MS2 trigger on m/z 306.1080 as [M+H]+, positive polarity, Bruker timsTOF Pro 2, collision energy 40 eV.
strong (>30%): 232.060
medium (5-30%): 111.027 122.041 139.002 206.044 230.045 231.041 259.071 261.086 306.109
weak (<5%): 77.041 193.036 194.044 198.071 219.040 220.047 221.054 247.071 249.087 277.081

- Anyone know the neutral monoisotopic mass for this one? 305.0998
- Formula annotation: C15H16FN3OS
- Which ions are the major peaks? 261.086 C14H14FN2S+; 259.071 C14H12FN2S+; 232.060 C13H11FNS+; 231.041 C12H8FN2S+; 206.044 C11H9FNS+
- SMILES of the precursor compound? c1(F)ccc(-c2nc3c(s2)C(NC(=O)CN)CCC3)cc1
